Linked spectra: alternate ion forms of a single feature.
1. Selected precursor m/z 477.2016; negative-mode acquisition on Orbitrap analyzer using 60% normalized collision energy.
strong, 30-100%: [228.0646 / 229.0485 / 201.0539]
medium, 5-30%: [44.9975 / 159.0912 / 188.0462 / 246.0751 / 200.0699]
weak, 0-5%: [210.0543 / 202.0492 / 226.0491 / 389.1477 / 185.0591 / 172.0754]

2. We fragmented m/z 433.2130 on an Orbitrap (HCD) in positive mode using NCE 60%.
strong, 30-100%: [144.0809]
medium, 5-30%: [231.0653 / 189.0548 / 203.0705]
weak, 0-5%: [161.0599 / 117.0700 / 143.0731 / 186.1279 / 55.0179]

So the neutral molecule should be 432.2034 from 477.2016 as [M+HCOO]-, 432.2057 from 433.2130 as [M+H]+.
Formula	C26H28N2O4
Fragments	from the [M+HCOO]- precursor, 246.0751 C13H12NO4-; 228.0646 C13H10NO3-; 201.0539 C12H9O3-; 188.0462 C11H8O3-; 159.0912 C10H11N2-
Class	Phenylpropanoids and polyketides > Coumarins and derivatives
Smiles	Cc1cc(=O)oc2cc(OC(C)C)c(CCC(=O)NCCc3c[nH]c4ccccc34)cc12
Name	N-[2-(1H-indol-3-yl)ethyl]-3-[4-methyl-2-oxo-7-(propan-2-yloxy)-2H-chromen-6-yl]propanamide
